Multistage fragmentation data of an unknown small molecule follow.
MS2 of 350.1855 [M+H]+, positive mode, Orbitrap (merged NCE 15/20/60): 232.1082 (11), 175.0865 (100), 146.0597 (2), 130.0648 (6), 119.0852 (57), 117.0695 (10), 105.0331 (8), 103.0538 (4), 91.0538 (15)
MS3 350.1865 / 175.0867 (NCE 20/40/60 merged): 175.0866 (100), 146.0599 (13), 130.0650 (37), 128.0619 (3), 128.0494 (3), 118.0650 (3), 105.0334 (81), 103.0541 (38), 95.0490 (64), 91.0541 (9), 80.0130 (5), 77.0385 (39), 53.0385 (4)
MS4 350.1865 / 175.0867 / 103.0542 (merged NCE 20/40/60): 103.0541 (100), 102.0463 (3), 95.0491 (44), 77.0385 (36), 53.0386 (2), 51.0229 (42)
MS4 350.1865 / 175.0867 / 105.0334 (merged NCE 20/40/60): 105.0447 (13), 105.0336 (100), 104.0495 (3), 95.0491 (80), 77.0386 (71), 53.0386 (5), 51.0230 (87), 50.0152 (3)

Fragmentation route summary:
C21H24N3O2+, minus C11H13NO gives C10H11N2O+, minus C2H4N2O gives C8H7+
Q: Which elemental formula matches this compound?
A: C21H23N3O2
Q: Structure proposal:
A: Cc1ccc(C(C)N(C)C(=O)NCc2cc(-c3ccccc3)on2)cc1
